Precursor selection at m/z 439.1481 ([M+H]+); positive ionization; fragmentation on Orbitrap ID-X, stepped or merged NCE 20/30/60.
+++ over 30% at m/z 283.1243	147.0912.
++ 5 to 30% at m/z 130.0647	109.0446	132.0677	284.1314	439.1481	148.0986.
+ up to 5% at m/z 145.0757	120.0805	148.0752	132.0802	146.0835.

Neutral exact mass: 438.1413
Do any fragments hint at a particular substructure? 109.0446 = fluorobenzyl
Which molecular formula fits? C24H23FN2O3S
Ring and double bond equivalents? 14
What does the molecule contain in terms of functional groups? amide; aniline nitrogen; sulfonamide; benzene ring; aryl fluoride
In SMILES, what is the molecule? Cc1ccc(S(=O)(=O)N2CCCc3cc(NC(=O)Cc4ccc(F)cc4)ccc32)cc1
Give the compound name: 2-(4-fluorophenyl)-N-[1-(4-methylbenzenesulfonyl)-1,2,3,4-tetrahydroquinolin-6-yl]acetamide
